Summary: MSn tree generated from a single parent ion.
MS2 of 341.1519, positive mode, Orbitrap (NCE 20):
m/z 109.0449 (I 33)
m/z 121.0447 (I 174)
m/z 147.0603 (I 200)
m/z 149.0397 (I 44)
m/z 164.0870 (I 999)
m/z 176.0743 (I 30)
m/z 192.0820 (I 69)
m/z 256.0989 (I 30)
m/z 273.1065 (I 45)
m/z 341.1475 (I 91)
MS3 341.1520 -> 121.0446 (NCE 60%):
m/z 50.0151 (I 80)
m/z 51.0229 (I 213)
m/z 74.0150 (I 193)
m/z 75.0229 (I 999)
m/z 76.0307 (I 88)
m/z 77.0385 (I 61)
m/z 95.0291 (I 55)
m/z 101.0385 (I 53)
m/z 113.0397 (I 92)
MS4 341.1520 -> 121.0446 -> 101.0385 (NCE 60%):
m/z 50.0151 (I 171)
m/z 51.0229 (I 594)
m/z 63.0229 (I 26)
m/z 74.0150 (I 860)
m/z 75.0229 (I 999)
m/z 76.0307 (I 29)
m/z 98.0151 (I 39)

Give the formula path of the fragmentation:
C17H18FN6O+ -(C9H12N6O)-> C8H6F+ -(FH)-> C8H5+
Question: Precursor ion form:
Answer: [M+H]+
Question: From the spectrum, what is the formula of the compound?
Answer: C17H17FN6O
Question: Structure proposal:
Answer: Cn1cc(-c2cn(C(C(=O)NC3CC3)c3ccc(F)cc3)nn2)cn1
